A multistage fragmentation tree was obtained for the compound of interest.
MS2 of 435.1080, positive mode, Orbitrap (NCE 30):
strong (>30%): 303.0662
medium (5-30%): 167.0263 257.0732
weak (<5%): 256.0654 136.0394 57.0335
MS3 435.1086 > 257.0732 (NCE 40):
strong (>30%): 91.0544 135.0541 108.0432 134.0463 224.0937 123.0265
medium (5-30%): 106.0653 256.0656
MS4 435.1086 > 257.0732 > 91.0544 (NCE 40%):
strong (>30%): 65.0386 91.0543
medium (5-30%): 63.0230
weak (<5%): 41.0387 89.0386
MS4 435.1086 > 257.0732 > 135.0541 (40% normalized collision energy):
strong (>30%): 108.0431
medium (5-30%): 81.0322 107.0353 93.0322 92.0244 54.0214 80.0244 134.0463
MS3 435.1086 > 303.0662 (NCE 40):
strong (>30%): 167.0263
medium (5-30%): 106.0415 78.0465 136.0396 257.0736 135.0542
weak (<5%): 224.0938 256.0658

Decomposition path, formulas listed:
C17H19N6O6S+ -(C5H8O4)-> C12H11N6O2S+
adduct: [M+H]+
formula: C17H18N6O6S
name: NBTGR
smiles: Nc1nc(SCc2ccc([N+](=O)[O-])cc2)c2ncn(C3OC(CO)C(O)C3O)c2n1
